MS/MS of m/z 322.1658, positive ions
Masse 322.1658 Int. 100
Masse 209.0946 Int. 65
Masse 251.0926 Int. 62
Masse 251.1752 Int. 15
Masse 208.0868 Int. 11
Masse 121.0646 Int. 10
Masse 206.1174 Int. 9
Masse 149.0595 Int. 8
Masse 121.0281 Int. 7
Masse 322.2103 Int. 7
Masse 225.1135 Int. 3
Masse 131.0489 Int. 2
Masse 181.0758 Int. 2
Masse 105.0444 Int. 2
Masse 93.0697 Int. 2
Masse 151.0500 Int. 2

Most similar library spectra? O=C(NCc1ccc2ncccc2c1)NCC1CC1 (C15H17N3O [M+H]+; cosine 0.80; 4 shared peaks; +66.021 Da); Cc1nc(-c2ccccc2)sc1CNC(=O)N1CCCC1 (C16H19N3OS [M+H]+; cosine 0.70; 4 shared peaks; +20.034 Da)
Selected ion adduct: [M+H]+
Monoisotopic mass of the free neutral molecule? 321.1590
Which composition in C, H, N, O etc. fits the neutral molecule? C18H19N5O
Which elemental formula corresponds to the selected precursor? C18H20N5O+
Main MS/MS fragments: 149.0595 C7H7N3O+
Molecule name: 1-{[6-(1H-1,3-benzodiazol-1-yl)pyridin-3-yl]methyl}-3-cyclobutylurea
Structure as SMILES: O=C(NCc1ccc(-n2cnc3ccccc32)nc1)NC1CCC1
Instrument: Orbitrap ID-X
Energy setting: NCE 15/20/45/60 merged
